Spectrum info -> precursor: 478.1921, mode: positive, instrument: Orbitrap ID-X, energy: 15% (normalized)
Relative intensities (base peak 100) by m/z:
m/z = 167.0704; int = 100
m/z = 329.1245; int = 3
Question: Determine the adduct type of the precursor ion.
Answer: [M+NH4]+
Question: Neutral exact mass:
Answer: 460.1581
Question: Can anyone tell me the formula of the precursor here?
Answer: C20H32NO12+
Question: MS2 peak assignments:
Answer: 329.1245 C15H21O8+, 167.0704 C9H11O3+
Question: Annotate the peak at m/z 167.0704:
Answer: C9H11O3+
Question: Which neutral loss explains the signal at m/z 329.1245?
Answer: C5H11NO4
Question: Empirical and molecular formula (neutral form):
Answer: C20H28O12
Question: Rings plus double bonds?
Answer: 7
Question: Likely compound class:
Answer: Organic oxygen compounds > Organooxygen compounds > Carbohydrates and carbohydrate conjugates
Question: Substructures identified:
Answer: ketone; alcohol; methoxy; glycoside; benzene ring
Question: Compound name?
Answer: Neolloydosin
Question: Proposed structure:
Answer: COc1cc(C(C)=O)ccc1OC1OC(COC2OCC(O)C(O)C2O)C(O)C(O)C1O
